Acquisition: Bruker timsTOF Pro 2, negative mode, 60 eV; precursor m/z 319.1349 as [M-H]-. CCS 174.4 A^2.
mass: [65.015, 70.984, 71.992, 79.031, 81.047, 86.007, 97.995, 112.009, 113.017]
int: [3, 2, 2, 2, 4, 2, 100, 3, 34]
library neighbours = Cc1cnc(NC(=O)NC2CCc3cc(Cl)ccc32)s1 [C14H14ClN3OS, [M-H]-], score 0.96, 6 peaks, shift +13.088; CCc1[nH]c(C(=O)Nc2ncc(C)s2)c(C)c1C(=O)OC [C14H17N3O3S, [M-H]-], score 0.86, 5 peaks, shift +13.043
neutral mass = 320.1419
formula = C14H20N6OS
smiles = Cc1csc(NC(=O)NCCCc2nnc3n2CCCC3)n1
